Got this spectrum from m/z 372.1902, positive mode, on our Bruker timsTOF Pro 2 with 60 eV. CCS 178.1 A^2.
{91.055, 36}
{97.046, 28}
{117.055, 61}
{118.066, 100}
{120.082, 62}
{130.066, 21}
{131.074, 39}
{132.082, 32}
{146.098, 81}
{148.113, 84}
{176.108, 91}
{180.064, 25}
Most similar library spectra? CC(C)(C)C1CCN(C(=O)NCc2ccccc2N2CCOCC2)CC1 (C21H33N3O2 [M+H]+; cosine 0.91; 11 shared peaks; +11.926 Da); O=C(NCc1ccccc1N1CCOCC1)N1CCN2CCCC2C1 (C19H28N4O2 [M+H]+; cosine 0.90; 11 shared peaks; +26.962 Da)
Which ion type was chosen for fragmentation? [M+H]+
Anyone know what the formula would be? C18H24F3N3O2
Exercise: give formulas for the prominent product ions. 180.064 C7H9F3NO+; 117.055 C8H7N+
SMILES: O=C(NCc1ccccc1N1CCOCC1)N1CCCC(C(F)(F)F)C1
Molecule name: N-{[2-(morpholin-4-yl)phenyl]methyl}-3-(trifluoromethyl)piperidine-1-carboxamide
